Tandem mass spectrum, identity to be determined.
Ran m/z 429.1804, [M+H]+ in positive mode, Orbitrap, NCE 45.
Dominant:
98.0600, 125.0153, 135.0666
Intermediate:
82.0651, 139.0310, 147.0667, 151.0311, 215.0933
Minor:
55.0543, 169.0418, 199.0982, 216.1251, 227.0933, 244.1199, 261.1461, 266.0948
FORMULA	C21H25ClN6O2
SMILES	NC1(C(=O)NC(CCO)c2ccc(Cl)cc2)CCN(c2ncnc3[nH]ccc23)CC1
NAME	capivasertib
